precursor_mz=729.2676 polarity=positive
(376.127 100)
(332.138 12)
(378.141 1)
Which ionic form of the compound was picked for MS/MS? [2M+Na]+. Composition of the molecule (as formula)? C19H19N3O4. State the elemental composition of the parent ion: C38H38N6NaO8+. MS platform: Bruker timsTOF Pro 2. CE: 20/40/60 eV combined. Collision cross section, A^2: 255.5.
